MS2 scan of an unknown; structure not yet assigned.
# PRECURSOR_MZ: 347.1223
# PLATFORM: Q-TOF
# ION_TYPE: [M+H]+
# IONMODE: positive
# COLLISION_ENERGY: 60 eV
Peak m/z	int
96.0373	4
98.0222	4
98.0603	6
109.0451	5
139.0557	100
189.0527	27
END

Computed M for [M+H]+: 347.1223 - 1.0073 = 346.1150
Elemental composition C15H17F3N2O4 (+2.8 ppm, RDBE 7), picked from 90 formulas within 10 ppm.
Given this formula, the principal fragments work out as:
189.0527 C9H8F3O+, loss of C6H10N2O3
98.0603 C5H8NO+, loss of C10H10F3NO3
98.0222 C2H3F3N+, loss of C13H15NO4
Fragments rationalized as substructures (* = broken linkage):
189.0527 *C(c1ccc(OC)cc1)C(F)(F)F
98.0222 *NC(*)C(F)(F)F
The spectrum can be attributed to 3-({[2,2,2-trifluoro-1-(4-methoxyphenyl)ethyl]carbamoyl}amino)cyclobutane-1-carboxylic acid, C15H17F3N2O4, N(C(=O)NC1CC(C(=O)O)C1)C(c1ccc(OC)cc1)C(F)(F)F.
